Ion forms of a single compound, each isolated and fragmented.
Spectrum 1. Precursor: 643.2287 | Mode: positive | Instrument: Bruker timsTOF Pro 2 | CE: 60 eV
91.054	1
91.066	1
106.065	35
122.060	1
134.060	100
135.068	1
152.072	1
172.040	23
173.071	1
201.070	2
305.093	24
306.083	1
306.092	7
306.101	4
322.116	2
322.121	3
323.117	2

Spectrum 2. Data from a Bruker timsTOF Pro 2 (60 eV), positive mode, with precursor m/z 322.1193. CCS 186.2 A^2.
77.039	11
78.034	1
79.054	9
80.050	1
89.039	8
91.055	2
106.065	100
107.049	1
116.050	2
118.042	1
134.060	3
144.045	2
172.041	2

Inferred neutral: 321.1107 from 643.2287 as [2M+H]+, 321.1120 from 322.1193 as [M+H]+
1. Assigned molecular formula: C18H15N3O3
2. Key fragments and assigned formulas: from the [2M+H]+ precursor, 305.093 C18H13N2O3+, 172.040 C10H6NO2+, 134.060 C8H8NO+, 106.065 C7H8N+
3. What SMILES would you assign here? NC(=O)c1ccc(CNC(=O)c2ccc(-c3cnco3)cc2)cc1
4. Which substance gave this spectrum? N-[(4-carbamoylphenyl)methyl]-4-(1,3-oxazol-5-yl)benzamide
